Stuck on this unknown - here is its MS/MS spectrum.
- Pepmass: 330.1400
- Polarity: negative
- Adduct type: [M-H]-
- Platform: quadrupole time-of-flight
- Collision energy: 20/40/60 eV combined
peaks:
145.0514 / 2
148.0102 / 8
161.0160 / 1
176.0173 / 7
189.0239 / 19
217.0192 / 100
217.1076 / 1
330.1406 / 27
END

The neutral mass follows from [M-H]- as 330.1400 + 1.0073 = 331.1473 Da.
Taking C16H21N5OS from the 43 candidates at 10 ppm (+1.8 ppm error, RDBE 9).
Formulas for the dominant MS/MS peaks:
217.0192 C9H5N4OS-, loss of C7H15N
189.0239 C8H5N4S-, loss of C8H15NO
Fragment-to-structure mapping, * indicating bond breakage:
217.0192 *C(=O)CSc1n[nH]c(-c2ccccn2)n1
189.0239 *CSc1n[nH]c(-c2ccccn2)n1
Structure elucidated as CC1CCCC(C)N1C(=O)CSc1n[nH]c(-c2ccccn2)n1; its formula is C16H21N5OS.
